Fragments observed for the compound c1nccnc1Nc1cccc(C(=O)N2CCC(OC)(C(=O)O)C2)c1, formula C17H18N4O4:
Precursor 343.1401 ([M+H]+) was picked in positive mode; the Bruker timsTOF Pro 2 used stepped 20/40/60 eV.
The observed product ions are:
over 30%: [198.0670, 170.0722, 343.1402]
5 to 30%: [143.0612, 169.0642, 116.0503]
up to 5%: [92.0501, 102.0342]
